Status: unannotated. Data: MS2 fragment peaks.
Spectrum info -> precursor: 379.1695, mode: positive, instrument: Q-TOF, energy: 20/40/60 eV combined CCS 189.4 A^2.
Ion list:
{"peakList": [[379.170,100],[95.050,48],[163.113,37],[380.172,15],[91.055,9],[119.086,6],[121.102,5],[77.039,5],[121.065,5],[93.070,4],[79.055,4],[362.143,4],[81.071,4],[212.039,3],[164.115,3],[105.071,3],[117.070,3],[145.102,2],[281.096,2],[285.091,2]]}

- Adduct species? [M+H]+
- Formula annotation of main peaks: 163.113 C11H15O+, 95.050 C6H7O+, 91.055 C7H7+
- Write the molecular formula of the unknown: C19H26N2O4S
- What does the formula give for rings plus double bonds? 8
- Structural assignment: Cc1ccc(C2CCCCCN2CCOc2ccc(S(N)(=O)=O)cc2)o1
- Compound: 4-{2-[2-(5-methylfuran-2-yl)azepan-1-yl]ethoxy}benzene-1-sulfonamide
